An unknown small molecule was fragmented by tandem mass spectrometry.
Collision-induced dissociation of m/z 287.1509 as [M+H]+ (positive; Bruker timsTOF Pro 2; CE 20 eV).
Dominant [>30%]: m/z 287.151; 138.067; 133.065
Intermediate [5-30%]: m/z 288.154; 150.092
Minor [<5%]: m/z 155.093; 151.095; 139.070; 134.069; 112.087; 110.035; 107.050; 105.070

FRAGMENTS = 150.092 C9H12NO+, 138.067 C6H8N3O+, 133.065 C9H9O+, 112.087 C5H10N3+, 110.035 C4H4N3O+
FORMULA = C15H18N4O2
SMILES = c1cccc2c1OCC(NC(=O)Nc1cnn(CC)c1)C2
